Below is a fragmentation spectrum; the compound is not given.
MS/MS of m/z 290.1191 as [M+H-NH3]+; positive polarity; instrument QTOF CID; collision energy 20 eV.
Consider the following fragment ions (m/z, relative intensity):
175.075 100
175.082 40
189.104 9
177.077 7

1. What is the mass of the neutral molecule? 306.1380
2. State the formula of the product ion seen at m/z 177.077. C10H11NO2+
3. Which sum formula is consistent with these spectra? C16H19FN2O3
4. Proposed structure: COc1ccc(C(=O)N2CC(F)CC2C(N)=O)cc1C1CC1
5. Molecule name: (2S,4R)-1-(3-cyclopropyl-4-methoxybenzoyl)-4-fluoropyrrolidine-2-carboxamide
